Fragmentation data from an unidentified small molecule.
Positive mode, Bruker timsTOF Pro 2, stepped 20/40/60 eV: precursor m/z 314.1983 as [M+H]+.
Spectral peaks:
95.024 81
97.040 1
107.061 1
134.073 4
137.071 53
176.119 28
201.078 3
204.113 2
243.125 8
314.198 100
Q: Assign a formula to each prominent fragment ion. 243.125 C13H15N4O+; 201.078 C10H9N4O+; 176.119 C10H14N3+; 137.071 C7H9N2O+; 134.073 C7H8N3+; 95.024 C4H3N2O+. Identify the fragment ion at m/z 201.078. C10H9N4O+. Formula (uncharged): C17H23N5O. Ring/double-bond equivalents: 9. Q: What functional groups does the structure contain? amide; aniline nitrogen; pyridine; pyrrolidine; pyrazole. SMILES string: CC(C)n1ccc(C(=O)N(C)c2cccnc2N2CCCC2)n1. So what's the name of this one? N-methyl-1-(propan-2-yl)-N-[2-(pyrrolidin-1-yl)pyridin-3-yl]-1H-pyrazole-3-carboxamide.
